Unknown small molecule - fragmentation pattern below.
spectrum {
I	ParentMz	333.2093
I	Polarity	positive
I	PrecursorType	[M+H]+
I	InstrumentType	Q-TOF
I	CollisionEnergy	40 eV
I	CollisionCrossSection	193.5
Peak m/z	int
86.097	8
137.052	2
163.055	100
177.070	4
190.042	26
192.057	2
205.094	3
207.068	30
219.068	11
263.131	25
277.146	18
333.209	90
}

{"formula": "C18H25FN4O", "smiles": "CC(C)CN(CC(C)(C)C)C(=O)c1ccc(-n2cncn2)c(F)c1", "name": "N-(2,2-dimethylpropyl)-3-fluoro-N-(2-methylpropyl)-4-(1H-1,2,4-triazol-1-yl)benzamide"}
